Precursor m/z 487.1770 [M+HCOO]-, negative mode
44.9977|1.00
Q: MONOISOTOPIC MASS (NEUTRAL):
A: 442.1787
Q: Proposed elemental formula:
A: C21H26N6O3S
Q: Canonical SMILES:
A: COc1cc(S(=O)(=O)N2CCN(c3cc(-n4ccnc4C)ncn3)CC2)c(C)cc1C
Q: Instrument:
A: Orbitrap ID-X
Q: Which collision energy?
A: 20% (normalized)
